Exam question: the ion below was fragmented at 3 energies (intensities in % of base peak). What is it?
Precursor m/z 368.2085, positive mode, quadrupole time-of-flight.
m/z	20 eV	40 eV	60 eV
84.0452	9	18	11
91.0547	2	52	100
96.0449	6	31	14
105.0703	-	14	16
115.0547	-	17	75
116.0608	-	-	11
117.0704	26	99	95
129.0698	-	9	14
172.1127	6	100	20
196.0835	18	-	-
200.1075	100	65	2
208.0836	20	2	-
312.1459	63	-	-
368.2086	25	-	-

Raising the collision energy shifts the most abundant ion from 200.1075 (C13H14NO+) to 91.0547 (C7H7+).
1. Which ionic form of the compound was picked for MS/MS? [M+H]+
2. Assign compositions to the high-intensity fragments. 312.1459 C16H18N5O2+; 208.0836 C8H10N5O2+; 200.1075 C13H14NO+; 196.0835 C7H10N5O2+; 172.1127 C12H14N+; 129.0698 C10H9+; 117.0704 C9H9+; 115.0547 C9H7+
3. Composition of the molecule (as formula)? C20H25N5O2
4. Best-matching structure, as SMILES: CC(C)(C)n1cc(C(=O)NC2CC(=O)N(C3CC3c3ccccc3)C2)nn1
5. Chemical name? 1-tert-butyl-N-[5-oxo-1-(2-phenylcyclopropyl)pyrrolidin-3-yl]-1H-1,2,3-triazole-4-carboxamide
